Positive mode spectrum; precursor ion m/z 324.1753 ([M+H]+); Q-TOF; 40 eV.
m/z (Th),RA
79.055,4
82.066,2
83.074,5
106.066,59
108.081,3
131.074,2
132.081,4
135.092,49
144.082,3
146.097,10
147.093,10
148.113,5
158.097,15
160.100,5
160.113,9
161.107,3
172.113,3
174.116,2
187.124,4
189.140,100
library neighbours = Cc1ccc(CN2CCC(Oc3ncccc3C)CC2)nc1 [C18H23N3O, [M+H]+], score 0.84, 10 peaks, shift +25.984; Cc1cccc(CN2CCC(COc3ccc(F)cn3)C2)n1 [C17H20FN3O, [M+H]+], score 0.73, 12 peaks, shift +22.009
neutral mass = 323.1667
formula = C16H25N3O2S
smiles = Cc1cccnc1CN1CCC(N2CCS(=O)(=O)CC2)CC1
name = 4-{1-[(3-methylpyridin-2-yl)methyl]piperidin-4-yl}-1lambda6-thiomorpholine-1,1-dione
